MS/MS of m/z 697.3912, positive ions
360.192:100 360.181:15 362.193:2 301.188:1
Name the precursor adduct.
[2M+Na]+
Candidate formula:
C17H27N3O4
What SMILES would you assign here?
COC1CCCCN(CC(=O)N2CCC3(CC2)CNC(=O)C3)C1=O
Instrument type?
Bruker timsTOF Pro 2
Which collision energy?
stepped 20/40/60 eV
CCS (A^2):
250.9
